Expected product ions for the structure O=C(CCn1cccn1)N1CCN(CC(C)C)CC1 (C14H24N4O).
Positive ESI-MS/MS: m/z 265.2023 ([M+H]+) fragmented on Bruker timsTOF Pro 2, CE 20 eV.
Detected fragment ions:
123.0558 (1000) C6H7N2O+
197.1652 (869) C11H21N2O+
265.2025 (294) C14H25N4O+
154.1229 (117) C9H16NO+
143.1551 (23) C8H19N2+
CCS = 164.1
